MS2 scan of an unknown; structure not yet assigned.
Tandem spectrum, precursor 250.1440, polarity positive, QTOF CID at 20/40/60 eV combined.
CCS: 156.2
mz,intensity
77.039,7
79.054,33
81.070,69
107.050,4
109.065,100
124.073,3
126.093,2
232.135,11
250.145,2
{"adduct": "[M+H]+", "neutral_losses": "H2O (water) to 232.135", "formula": "C14H19NO3", "smiles": "O=C(O)C1CC1C1CC1NC(=O)C12CCCC1C2"}
